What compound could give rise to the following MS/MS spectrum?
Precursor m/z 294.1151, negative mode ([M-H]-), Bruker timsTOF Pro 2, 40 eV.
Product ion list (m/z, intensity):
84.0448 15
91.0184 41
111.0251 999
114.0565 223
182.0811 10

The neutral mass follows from [M-H]- as 294.1151 + 1.0073 = 295.1224 Da.
Of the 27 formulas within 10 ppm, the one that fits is C15H18FNO4 (+1.3 ppm, RDBE 7).
So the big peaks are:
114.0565 C5H8NO2-, loss of C10H9FO2
111.0251 C6H4FO-, loss of C9H13NO3
91.0184 C6H3O-, loss of C9H14FNO3
Substructure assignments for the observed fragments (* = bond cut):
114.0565 *N1CCC(C(=O)O)C1
111.0251 *Oc1ccc(F)cc1
91.0184 *Oc1ccc(*)cc1
Compound: O=C(O)C1CCN(C(=O)CCCOc2ccc(F)cc2)C1; Formula: C15H18FNO4
